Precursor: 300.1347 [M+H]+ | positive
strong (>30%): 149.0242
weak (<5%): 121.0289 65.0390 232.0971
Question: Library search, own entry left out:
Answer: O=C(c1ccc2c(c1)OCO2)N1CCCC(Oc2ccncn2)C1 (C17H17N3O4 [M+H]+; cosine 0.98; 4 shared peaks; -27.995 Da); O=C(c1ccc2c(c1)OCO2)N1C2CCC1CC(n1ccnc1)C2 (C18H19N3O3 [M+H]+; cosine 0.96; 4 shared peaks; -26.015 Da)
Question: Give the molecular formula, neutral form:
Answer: C16H17N3O3
Question: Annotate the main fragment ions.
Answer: 149.0242 C8H5O3+, 121.0289 C7H5O2+
Question: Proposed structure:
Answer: O=C(c1cccc2c1OCO2)N1CCCC(n2cccn2)C1
Question: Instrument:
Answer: Bruker timsTOF Pro 2
Question: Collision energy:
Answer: 40 eV
Question: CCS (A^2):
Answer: 164.5
